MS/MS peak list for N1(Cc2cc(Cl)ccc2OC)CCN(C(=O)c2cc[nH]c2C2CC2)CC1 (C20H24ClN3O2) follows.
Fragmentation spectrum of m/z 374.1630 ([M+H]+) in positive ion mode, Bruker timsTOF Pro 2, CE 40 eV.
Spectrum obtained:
Mid (5 to 30%): 79.055 / 241.111 / 77.039 / 125.016. High (over 30%): 106.066 / 134.061 / 155.026.
